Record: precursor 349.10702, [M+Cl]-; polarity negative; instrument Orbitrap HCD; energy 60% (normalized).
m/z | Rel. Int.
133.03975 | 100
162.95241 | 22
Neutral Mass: 314.1379
Formula: C16H18N4O3
Smiles: Cc1noc(C)c1CC(=O)NCCn1cc(-c2ccoc2)cn1
